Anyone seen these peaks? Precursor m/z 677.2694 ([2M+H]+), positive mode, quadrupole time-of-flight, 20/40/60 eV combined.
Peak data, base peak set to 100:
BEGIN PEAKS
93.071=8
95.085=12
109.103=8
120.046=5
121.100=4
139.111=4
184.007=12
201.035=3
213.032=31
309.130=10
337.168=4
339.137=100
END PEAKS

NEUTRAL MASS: 338.1300
PRECURSOR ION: C32H45N4O8S2+
FRAGMENTS: 339.137 C16H23N2O4S+; 213.032 C8H9N2O3S+; 184.007 C7H6NO3S+; 121.100 C9H13+; 120.046 C4H10NOS+; 109.103 C8H13+; 95.085 C7H11+; 93.071 C7H9+
FORMULA: C16H22N2O4S
RDBE: 7
GROUPS: amide; sulfonamide; benzene ring; pyrrolidine
SMILES: CC1N(S(=O)(=O)c2cccc(C(N)=O)c2)CCC12CCOCC2
NAME: 3-({1-methyl-8-oxa-2-azaspiro[4.5]decan-2-yl}sulfonyl)benzamide
